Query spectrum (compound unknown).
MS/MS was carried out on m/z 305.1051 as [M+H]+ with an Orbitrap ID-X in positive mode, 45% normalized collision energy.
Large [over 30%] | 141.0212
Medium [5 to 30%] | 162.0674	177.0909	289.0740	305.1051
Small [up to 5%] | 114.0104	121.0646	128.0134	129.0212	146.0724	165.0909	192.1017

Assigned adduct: [M+H]+. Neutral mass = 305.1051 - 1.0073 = 304.0978 Da.
24 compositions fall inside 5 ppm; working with C16H17ClN2O2 (-0.1 ppm; RDBE 9).
Annotated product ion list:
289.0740 C15H14ClN2O2+, loss of CH4
177.0909 C11H13O2+, loss of C5H5ClN2
165.0909 C10H13O2+, loss of C6H5ClN2
141.0212 C6H6ClN2+, loss of C10H12O2
Everything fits 2-(3-chloropyridin-4-yl)-6,7-dimethoxy-1,2,3,4-tetrahydroisoquinoline, C16H17ClN2O2, SMILES COc1cc2c(cc1OC)CN(c1ccncc1Cl)CC2.
Remember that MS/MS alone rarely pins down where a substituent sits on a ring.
